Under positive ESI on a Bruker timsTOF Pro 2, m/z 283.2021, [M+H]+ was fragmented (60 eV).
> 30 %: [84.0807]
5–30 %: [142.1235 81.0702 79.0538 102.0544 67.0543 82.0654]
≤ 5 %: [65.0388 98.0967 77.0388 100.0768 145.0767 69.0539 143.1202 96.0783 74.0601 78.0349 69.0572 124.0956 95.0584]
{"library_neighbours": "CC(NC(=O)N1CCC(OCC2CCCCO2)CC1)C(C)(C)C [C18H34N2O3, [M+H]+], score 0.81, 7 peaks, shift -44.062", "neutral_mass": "282.1943", "formula": "C15H26N2O3", "fragments": "142.1235 C8H16NO+, 102.0544 C4H8NO2+, 84.0807 C5H10N+, 81.0702 C6H9+, 79.0538 C6H7+", "diagnostic_ions": "100.0768 = methylene-morpholinium; 84.0807 = tetrahydropyridinium (piperidine type)", "smiles": "O=C(COC1CCNCC1)N1CCOC2CCCCC21"}
